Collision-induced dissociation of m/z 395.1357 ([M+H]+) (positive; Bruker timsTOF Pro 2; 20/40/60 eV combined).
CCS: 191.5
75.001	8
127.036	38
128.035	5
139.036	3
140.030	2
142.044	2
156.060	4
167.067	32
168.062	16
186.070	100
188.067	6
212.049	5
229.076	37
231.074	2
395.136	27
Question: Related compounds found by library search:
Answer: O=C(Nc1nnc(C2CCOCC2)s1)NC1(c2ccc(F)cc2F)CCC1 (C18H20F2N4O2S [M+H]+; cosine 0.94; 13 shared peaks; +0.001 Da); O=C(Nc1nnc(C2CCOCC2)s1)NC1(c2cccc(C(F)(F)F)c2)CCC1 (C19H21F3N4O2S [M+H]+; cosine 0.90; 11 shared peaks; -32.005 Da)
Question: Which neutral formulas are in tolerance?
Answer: C18H20F2N4O2S (+2.3 ppm), C19H23ClN2O5 (-2.9 ppm), C10H25ClFN6O5P (-3.1 ppm), C19H19N6O2P (-5.8 ppm), C14H22F4O8 (+8.5 ppm); 164 CHNOPSFCl formulas within 10 ppm
Question: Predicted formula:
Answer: C18H20F2N4O2S
Question: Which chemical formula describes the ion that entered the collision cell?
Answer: C18H21F2N4O2S+
Question: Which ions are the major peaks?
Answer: 168.062 C9H8F2N+, 167.067 C10H9F2+, 127.036 C7H5F2+
Question: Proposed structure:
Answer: O=C(Nc1nnc(C2CCOCC2)s1)NC1(c2c(F)cccc2F)CCC1
